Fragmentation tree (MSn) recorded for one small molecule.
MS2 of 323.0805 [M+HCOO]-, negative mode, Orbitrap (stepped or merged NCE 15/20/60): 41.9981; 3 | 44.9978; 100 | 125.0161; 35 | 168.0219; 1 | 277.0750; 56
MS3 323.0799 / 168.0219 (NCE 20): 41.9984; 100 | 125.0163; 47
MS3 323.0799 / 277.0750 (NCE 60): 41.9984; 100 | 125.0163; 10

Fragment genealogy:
C15H16ClN2O4-, minus C7H9NO3 gives C8H7ClNO-
C15H16ClN2O4-, minus CH2O2 gives C14H14ClN2O2-
Formula: C14H15ClN2O2
Smiles: Clc1cccc(CC(=O)NCc2c(C)noc2C)c1
